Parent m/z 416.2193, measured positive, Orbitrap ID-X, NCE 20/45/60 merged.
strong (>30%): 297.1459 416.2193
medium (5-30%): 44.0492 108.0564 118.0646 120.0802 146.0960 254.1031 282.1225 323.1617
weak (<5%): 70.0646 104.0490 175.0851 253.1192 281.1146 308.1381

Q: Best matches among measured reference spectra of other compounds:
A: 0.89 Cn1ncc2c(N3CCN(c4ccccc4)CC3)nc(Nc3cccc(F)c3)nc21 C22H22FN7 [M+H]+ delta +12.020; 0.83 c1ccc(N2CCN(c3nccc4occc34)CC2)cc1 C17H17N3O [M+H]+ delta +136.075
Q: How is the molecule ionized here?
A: [M+H]+
Q: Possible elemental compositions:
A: C23H25N7O (-0.1 ppm), C15H26F5N7O (+0.3 ppm), C21H35FNO2PS (+2.4 ppm); 42 CHNOPSFCl formulas within 5 ppm
Q: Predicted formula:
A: C23H25N7O
Q: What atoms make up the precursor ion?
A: C23H26N7O+
Q: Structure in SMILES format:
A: COc1ccc(Nc2nc(N3CCN(c4ccccc4)CC3)c3cnn(C)c3n2)cc1
